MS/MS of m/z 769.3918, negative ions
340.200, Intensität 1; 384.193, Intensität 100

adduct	[2M-H]-
formula	C21H27N3O4
fragments	384.193 C21H26N3O4-
instrument	Bruker timsTOF Pro 2
collision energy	20 eV
ccs	289.4
